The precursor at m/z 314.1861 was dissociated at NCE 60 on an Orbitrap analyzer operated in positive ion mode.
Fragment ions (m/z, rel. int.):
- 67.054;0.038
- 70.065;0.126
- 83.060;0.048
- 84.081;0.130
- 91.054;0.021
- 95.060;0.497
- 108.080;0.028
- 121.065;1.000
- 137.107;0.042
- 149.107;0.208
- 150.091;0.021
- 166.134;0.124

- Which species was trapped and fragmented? [M+H]+
- Formula: C18H23N3O2
- Proposed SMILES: COc1ccc(CC(=O)N2CCCC(c3cnn(C)c3)C2)cc1
